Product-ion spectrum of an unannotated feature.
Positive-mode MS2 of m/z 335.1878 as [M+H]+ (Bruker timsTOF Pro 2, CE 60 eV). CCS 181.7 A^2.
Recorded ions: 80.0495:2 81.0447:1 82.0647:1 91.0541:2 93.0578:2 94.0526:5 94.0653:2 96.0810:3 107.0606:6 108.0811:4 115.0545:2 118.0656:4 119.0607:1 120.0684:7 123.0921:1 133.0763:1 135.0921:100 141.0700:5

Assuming [M+H]+, subtracting the adduct gives 335.1878 - 1.0073 = 334.1805 Da for the neutral.
Only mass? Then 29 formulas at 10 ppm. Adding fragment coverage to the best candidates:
C17H23FN4O2 +0.1 ppm, 99%
C20H22N4O +3.5 ppm, 98%
C13H19FN10 +8.1 ppm, 99%
Fragments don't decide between C20H22N4O and C13H19FN10 here. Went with C20H22N4O (+3.5 ppm, RDBE 12).
Product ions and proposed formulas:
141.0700 C11H9+, loss of C9H14N4O
135.0921 C8H11N2+, loss of C12H12N2O
120.0684 C7H8N2+, loss of C13H15N2O
118.0656 C8H8N+, loss of C12H15N3O
107.0606 C6H7N2+, loss of C14H16N2O
94.0526 C5H6N2+, loss of C15H17N2O
Substructure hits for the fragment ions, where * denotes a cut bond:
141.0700 *Cc1ccc2ccccc2c1
135.0921 *Cc1cn2c(n1)CCCC2
120.0684 *c1cn2c(n1)CCCC2
Correct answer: O=C(NCc1ccc2ccccc2c1)NCc1cn2c(n1)CCCC2 with formula C20H22N4O
